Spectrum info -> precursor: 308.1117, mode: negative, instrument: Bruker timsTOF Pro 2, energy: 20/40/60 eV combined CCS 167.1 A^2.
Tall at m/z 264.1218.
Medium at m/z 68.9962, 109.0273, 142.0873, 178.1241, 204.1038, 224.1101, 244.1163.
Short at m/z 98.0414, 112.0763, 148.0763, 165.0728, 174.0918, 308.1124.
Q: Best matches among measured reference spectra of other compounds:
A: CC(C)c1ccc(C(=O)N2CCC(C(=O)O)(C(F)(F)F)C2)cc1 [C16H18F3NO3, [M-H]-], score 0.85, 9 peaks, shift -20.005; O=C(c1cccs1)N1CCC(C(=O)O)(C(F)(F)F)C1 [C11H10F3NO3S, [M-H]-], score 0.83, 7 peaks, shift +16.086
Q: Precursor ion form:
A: [M-H]-
Q: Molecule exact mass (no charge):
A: 309.1188
Q: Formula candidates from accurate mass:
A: C13H18F3NO4 (+0.6 ppm), C7H19F3N5O3P (+3.9 ppm), C9H20N5O5P (-4.0 ppm), C13H22Cl2FN3 (+4.8 ppm), C19H16FNO2 (+8.0 ppm); 32 CHNOPSFCl formulas within 10 ppm
Q: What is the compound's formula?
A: C13H18F3NO4
Q: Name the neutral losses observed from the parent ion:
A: CO2 (carbon dioxide) to 264.1218
Q: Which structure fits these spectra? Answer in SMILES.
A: C(=O)(N1CCC(C(=O)O)(C(F)(F)F)C1)C1(C)CCCOC1
